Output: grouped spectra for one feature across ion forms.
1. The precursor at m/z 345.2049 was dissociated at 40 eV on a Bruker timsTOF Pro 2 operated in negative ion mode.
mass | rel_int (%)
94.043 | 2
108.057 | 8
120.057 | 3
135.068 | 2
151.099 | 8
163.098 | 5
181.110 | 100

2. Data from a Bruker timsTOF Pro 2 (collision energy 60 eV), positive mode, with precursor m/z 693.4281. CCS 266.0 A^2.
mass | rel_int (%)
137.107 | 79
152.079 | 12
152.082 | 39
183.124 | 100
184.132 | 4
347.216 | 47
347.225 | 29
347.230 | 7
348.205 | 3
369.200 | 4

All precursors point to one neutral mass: 346.2122 from 345.2049 as [M-H]-, 346.2104 from 693.4281 as [2M+H]+.
FORMULA: C17H26N6O2
FRAGMENTS: from the [2M+H]+ precursor, 183.124 C8H15N4O+; 152.082 C7H10N3O+; 137.107 C8H13N2+
SMILES: CCn1nc(C)c(CC(=O)N(C)CC2OCCC2c2ncn[nH]2)c1C
